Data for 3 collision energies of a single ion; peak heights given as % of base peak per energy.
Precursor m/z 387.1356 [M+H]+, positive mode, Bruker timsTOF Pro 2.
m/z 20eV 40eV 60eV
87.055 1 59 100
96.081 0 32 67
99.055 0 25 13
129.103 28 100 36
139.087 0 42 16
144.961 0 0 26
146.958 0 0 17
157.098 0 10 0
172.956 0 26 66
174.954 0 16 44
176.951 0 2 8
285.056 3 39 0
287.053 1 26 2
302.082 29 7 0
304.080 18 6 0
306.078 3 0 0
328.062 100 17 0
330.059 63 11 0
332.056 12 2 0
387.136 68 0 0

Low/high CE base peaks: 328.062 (C14H16Cl2N3O2+) / 87.055 (C3H7N2O+).
Empirical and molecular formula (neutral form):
C17H24Cl2N4O2
Compound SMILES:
CC(C)NC(=O)NCCN1CCC(NC(=O)c2cc(Cl)cc(Cl)c2)C1
